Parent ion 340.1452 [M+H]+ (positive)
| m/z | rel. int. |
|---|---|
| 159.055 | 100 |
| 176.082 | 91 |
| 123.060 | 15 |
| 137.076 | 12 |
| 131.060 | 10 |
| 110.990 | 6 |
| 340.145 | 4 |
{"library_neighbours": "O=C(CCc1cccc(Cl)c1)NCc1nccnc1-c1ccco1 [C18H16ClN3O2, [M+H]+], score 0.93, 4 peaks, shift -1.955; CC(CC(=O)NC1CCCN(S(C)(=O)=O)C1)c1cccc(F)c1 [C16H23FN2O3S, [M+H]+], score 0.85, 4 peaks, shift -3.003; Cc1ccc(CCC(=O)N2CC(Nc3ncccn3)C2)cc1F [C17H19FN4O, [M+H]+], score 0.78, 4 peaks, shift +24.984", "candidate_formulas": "C19H18FN3O2 (-1.1 ppm), C10H20F2N7O2P (-1.5 ppm), C11H20ClF2N7O (-2.0 ppm), C21H22ClNO (-3.2 ppm), C13H24Cl2FN5 (-4.0 ppm); 27 CHNOPSFCl formulas within 5 ppm", "formula": "C19H18FN3O2", "smiles": "Cc1cc(CCC(=O)NCc2nccnc2-c2ccoc2)ccc1F", "instrument": "Orbitrap ID-X", "collision_energy": "30% (normalized)"}
